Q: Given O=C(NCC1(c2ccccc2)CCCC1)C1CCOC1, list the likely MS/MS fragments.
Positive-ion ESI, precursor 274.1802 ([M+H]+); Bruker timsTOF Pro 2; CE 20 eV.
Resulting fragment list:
71.049:24 81.070:74 91.054:260 99.044:204 116.071:270 159.117:327 176.144:313 274.181:999
Collision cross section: 164.6
